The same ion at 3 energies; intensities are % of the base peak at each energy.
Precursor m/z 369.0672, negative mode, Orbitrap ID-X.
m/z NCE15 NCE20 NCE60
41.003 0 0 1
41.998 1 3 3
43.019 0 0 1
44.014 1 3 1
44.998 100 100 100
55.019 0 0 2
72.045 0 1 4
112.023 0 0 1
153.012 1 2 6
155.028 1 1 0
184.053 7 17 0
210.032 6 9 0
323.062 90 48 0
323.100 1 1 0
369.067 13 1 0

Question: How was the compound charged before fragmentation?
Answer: [M+HCOO]-
Question: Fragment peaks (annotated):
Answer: 323.062 C15H16ClN2O2S-, 184.053 C9H11ClNO-
Question: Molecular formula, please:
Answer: C15H17ClN2O2S
Question: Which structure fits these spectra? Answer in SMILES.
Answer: c1ccsc1CNC(=O)NCCC(O)c1cccc(Cl)c1
